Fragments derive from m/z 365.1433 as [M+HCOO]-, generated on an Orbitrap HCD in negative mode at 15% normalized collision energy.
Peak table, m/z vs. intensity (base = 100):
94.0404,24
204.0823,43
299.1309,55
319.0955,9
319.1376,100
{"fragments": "319.1376 C16H17F2N4O-; 299.1309 C16H16FN4O-; 94.0404 C4H4N3-", "formula": "C16H18F2N4O", "groups": "amide; benzene ring; aryl fluoride", "smiles": "CC(NC(=O)C1(c2ccc(F)cc2F)CCCC1)c1ncn[nH]1"}
